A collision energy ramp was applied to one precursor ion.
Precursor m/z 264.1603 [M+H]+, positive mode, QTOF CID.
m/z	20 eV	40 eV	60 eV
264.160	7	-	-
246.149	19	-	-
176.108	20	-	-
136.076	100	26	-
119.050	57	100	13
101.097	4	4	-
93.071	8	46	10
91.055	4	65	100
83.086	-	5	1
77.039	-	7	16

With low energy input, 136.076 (C8H10NO+) is the prominent product ion; with high energy input, 91.055 (C7H7+) is.
- Main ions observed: 246.149 C15H20NO2+, 176.108 C11H14NO+, 136.076 C8H10NO+, 119.050 C8H7O+, 93.071 C7H9+, 91.055 C7H7+, 77.039 C6H5+
- What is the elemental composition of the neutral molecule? C15H21NO3
- Which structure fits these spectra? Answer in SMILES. Cc1cccc(C(=O)NC(C)(C)C(C)(C)C(=O)O)c1
- Name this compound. 2,2,3-trimethyl-3-[(3-methylphenyl)formamido]butanoic acid
